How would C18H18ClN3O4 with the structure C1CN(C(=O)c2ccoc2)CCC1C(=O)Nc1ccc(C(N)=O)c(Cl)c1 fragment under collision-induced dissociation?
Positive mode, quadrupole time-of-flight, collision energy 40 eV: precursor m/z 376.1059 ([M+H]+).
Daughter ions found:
HIGH (> 30 %) at m/z 95.013.
MID (5–30 %) at m/z 154.006; 178.087.
LOW (≤ 5 %) at m/z 124.040; 171.033.
